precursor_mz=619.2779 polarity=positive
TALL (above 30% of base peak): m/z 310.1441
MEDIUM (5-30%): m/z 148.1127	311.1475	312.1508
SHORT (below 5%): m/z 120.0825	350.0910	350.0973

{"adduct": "[2M+H]+", "formula": "C19H19NO3", "fragments": "310.1441 C19H20NO3+, 148.1127 C10H14N+, 120.0825 C8H10N+", "groups": "carboxylic acid; amide; benzene ring", "smiles": "Cc1ccc2c(c1)N(C(=O)Cc1ccc(C(=O)O)cc1)CCC2", "instrument": "Bruker timsTOF Pro 2", "collision_energy": "stepped 20/40/60 eV", "ccs": "243.0"}
